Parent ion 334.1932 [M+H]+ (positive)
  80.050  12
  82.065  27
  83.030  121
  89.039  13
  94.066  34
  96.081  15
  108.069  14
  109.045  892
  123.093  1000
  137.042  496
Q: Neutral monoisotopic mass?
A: 333.1853
Q: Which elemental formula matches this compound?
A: C18H24FN3O2
Q: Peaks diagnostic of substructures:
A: 109.045 = fluorobenzyl
Q: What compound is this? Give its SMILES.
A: COCCN(Cc1c(C)nn(C)c1C)C(=O)c1ccc(C)c(F)c1
Q: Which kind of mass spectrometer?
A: Bruker timsTOF Pro 2
Q: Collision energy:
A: 60 eV
Q: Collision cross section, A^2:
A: 183.6
